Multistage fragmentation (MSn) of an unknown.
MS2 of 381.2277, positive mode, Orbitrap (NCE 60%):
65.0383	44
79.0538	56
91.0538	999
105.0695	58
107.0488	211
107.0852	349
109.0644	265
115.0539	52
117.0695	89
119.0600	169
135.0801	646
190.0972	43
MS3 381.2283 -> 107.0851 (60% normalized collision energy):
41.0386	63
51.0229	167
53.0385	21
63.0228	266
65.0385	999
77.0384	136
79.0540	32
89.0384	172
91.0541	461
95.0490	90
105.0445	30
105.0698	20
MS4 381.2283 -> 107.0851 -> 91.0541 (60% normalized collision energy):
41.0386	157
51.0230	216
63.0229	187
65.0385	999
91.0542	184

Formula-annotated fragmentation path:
C22H29N4O2+ -(C14H18N4O2)-> C8H11+ -(CH4)-> C7H7+
Ion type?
[M+H]+
Give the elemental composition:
C22H28N4O2
Identified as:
N-CYCLOPROPYL-6-(3-{[(2-ETHOXYPHENYL)METHYL]AMINO}PYRROLIDIN-1-YL)PYRIDINE-3-CARBOXAMIDE
SMILES:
CCOc1ccccc1CNC1CCN(c2ccc(C(=O)NC3CC3)cn2)C1
